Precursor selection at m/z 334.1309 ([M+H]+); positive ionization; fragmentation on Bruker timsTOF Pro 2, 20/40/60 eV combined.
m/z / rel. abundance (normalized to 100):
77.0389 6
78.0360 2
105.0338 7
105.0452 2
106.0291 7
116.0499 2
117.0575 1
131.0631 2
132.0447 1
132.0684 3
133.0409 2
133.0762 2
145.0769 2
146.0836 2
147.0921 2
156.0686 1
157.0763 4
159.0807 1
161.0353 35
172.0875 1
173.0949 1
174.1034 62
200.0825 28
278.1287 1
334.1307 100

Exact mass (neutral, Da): 333.1226. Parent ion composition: C18H16N5O2+. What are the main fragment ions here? 200.0825 C11H10N3O+, 174.1034 C10H12N3+, 161.0353 C8H5N2O2+, 157.0763 C10H9N2+, 105.0338 C7H5O+, 77.0389 C6H5+. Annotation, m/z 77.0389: C6H5+. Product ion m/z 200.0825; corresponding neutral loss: C7H6N2O. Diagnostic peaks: 77.0389 = phenyl. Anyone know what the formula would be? C18H15N5O2. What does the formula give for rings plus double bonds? 14. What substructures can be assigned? amide, benzene ring, furan, imidazole, pyrazole. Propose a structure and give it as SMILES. Cn1ccnc1-c1cccc(NC(=O)c2cc(-c3ccco3)[nH]n2)c1.
